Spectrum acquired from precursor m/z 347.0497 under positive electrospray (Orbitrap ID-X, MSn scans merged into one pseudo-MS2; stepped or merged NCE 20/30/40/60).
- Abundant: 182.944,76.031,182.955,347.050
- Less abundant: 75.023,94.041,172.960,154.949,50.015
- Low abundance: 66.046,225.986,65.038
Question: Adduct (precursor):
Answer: [M+H]+
Question: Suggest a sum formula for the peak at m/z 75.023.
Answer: C6H3+
Question: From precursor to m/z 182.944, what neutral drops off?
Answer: C8H12N4
Question: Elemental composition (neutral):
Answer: C15H15BrN4O
Question: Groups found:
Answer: amide, benzene ring, piperazine, pyrimidine, aryl bromide
Question: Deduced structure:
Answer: O=C(c1ccccc1Br)N1CCN(c2ncccn2)CC1
